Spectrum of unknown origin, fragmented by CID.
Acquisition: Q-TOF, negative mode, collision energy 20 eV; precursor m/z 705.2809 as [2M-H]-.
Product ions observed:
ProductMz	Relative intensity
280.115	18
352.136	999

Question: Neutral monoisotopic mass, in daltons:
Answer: 353.1439
Question: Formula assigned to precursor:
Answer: C36H41F4N2O8-
Question: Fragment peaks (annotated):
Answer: 352.136 C18H20F2NO4-
Question: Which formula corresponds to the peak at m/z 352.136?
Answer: C18H20F2NO4-
Question: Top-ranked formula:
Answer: C18H21F2NO4
Question: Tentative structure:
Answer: O=C(O)CCN(CC1CCCO1)C(=O)C1CC1c1c(F)cccc1F
